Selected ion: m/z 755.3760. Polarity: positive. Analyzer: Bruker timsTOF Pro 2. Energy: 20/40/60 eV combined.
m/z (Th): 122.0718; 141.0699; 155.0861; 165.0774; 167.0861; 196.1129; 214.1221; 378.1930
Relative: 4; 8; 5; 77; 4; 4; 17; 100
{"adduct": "[2M+H]+", "neutral_mass": "377.1852", "formula": "C21H23N5O2", "fragments": "378.1930 C21H24N5O2+; 214.1221 C14H16NO+; 165.0774 C7H9N4O+", "groups": "urea; benzene ring", "smiles": "O=C(NCc1nnc2n1CCC2)N1CC(OCc2cccc3ccccc23)C1"}
